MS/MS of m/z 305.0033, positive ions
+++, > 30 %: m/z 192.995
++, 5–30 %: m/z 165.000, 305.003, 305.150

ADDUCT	[M+H]+
FORMULA	C15H9ClO3S
FRAGMENTS	192.995 C9H5O3S+, 165.000 C8H5O2S+
SMILES	O=c1oc2ccccc2c(O)c1Sc1ccc(Cl)cc1
INSTRUMENT	Orbitrap ID-X
COLLISION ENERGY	20% (normalized)
